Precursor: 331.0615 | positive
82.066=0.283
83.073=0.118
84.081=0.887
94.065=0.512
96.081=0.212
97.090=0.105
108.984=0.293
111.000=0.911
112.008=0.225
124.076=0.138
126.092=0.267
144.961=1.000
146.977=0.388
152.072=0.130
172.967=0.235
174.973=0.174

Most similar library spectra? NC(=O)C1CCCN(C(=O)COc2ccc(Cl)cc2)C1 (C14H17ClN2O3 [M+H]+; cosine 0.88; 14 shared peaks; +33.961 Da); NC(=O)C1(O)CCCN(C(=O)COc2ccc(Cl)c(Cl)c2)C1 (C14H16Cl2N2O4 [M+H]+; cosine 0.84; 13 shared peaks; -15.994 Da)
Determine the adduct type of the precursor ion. [M+H]+
Which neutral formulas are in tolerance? C14H16Cl2N2O3 (+1.3 ppm), C11H13F3O8 (-6.1 ppm), C12H13Cl2FN6 (-6.2 ppm), C7H10ClF3N8O2 (-7.6 ppm), C10H6N10O4 (-9.5 ppm); 103 CHNOPSFCl formulas within 10 ppm
What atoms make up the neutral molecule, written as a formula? C14H16Cl2N2O3
Precursor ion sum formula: C14H17Cl2N2O3+
Substructures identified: amide, benzene ring, piperidine, aryl chloride
Deduced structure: NC(=O)C1CCCN(C(=O)COc2ccc(Cl)cc2Cl)C1
Instrument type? Bruker timsTOF Pro 2
CE: 60 eV
CCS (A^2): 171.8
